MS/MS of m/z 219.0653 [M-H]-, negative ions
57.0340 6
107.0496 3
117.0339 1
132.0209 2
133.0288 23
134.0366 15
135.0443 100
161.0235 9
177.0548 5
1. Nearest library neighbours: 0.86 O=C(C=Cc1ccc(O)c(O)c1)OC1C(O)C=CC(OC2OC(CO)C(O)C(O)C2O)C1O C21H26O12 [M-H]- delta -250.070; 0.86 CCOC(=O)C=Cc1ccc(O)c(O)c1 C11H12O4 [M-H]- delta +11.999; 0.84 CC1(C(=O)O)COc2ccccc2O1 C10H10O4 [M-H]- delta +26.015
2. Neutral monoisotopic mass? 220.0736
3. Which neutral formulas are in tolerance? C6H13N4O3P (+0.2 ppm), C7H13ClN4O2 (-0.6 ppm), C7H12F4O3 (+1.5 ppm), C13H13FS (+1.7 ppm), C12H12O4 (-4.5 ppm); 6 CHNOPSFCl formulas within 5 ppm
4. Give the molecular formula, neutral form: C12H12O4
5. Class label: Phenols
6. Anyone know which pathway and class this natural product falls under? Shikimates and Phenylpropanoids > Diarylheptanoids > Linear diarylheptanoids
7. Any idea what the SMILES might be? CC(=O)C=C(O)C=Cc1ccc(O)c(O)c1
8. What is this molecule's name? hispolon
9. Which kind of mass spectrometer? Orbitrap ID-X
10. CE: 60% (normalized)
